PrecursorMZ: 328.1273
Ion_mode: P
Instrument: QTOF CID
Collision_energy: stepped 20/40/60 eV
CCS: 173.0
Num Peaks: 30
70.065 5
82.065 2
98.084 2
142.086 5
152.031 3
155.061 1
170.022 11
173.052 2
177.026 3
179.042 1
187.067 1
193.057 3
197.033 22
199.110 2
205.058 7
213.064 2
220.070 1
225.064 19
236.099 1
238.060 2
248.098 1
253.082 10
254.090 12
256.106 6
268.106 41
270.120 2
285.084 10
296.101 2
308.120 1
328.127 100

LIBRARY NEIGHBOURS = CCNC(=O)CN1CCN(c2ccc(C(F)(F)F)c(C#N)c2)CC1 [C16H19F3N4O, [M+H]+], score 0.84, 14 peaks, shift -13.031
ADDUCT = [M+H]+
FORMULA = C15H16F3N3O2
SMILES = COCC(=O)N1CCN(c2ccc(C#N)cc2C(F)(F)F)CC1
